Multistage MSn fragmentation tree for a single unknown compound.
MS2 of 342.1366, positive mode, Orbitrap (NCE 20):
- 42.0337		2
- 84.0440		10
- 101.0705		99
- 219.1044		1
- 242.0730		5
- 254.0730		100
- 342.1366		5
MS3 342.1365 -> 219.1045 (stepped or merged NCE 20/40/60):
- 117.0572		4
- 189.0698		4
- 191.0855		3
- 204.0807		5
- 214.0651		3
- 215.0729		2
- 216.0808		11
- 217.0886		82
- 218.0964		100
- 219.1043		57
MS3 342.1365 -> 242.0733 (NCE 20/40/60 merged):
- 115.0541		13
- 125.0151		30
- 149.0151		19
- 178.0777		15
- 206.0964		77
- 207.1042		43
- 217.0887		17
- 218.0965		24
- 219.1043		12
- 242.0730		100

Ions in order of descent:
C19H21ClN3O+ -(C3H8ClN2O)-> C16H13N+
C19H21ClN3O+ -(C4H8N2O)-> C15H13ClN+
ADDUCT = [M+H]+
FORMULA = C19H20ClN3O
SMILES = NC(=O)CCNCC(c1ccccc1Cl)c1c[nH]c2ccccc12
